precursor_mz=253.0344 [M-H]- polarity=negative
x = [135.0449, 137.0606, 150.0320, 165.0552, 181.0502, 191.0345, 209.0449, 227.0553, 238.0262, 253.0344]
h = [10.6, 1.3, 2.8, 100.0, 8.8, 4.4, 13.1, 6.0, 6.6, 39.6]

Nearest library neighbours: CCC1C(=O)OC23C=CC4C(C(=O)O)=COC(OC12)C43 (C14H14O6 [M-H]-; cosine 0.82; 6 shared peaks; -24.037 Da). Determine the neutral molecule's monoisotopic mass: 254.0427. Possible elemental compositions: C6H11ClN4O5 (-0.5 ppm), C9H12F2O4S (-3.0 ppm), C11H10O7 (-3.8 ppm), C7H15ClN4S2 (-3.9 ppm); 13 CHNOPSFCl formulas within 5 ppm. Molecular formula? C11H10O7. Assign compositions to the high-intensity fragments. 209.0449 C10H9O5-, 191.0345 C10H7O4-, 181.0502 C9H9O4-, 165.0552 C9H9O3-, 135.0449 C8H7O2-. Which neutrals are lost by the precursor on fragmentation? CO2 (carbon dioxide) to 209.0449. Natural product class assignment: Polyketides / Cyclic polyketides / Phthalide derivatives. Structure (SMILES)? COc1c(C)c(O)c(C(=O)O)c2c1C(=O)OC2O. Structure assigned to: (+/-)-strobide B. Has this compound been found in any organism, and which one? Coccomyces strobi. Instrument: Orbitrap ID-X. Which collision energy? NCE 20%.
